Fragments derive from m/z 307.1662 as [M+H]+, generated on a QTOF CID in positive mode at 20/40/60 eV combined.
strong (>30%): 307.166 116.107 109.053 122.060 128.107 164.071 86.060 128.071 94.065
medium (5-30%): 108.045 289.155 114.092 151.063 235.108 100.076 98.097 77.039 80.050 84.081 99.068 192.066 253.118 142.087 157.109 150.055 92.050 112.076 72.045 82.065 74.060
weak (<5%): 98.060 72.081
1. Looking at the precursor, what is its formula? C16H23N2O4+
2. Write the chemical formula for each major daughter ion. 164.071 C9H10NO2+, 128.107 C7H14NO+, 128.071 C6H10NO2+, 122.060 C7H8NO+, 116.107 C6H14NO+, 109.053 C6H7NO+, 94.065 C6H8N+, 86.060 C4H8NO+
3. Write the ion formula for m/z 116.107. C6H14NO+
4. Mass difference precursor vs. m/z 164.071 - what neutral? C7H13NO2
5. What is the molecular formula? C16H22N2O4
6. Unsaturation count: 7
7. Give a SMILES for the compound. CCC1CN(C(=O)COc2ccc(NC(C)=O)cc2)CCO1
